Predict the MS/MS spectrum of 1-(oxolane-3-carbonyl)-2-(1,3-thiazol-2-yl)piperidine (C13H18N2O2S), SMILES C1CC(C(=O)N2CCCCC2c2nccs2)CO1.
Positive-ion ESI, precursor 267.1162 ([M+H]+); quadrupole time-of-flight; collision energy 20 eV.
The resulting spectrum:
strong (>30%): 169.080 267.117 84.081
medium (5-30%): 86.006 182.118 70.065 152.054 184.045 99.044 100.021
